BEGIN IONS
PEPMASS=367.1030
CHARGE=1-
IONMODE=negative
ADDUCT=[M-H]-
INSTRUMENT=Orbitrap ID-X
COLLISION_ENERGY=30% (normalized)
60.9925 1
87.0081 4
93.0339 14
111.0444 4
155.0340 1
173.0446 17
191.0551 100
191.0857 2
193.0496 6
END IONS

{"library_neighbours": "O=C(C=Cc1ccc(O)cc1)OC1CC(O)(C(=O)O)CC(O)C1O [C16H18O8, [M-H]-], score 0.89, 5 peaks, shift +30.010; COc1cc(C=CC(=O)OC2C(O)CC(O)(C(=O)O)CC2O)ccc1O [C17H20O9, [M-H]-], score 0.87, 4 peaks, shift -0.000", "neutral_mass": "368.1107", "candidate_formulas": "C12H25N4O3PS2 (-0.8 ppm), C17H20O9 (-1.2 ppm), C20H23Cl2FO (-2.0 ppm); 62 CHNOPSFCl formulas within 5 ppm", "formula": "C17H20O9", "class": "Alcohols and polyols", "np_class": "Shikimates and Phenylpropanoids; Phenylpropanoids (C6-C3)", "name": "3-Feruloylquinic acid", "smiles": "COc1cc(C=CC(=O)OC2CC(O)(C(=O)O)CC(O)C2O)ccc1O", "reported_from": "Coffea canephora, Artemisia annua, Prunus cerasus and 19 more"}
